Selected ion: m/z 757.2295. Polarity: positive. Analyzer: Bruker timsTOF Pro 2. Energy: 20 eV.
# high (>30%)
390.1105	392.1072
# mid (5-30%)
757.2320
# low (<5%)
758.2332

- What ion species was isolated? [2M+Na]+
- Molecular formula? C19H18ClN5O
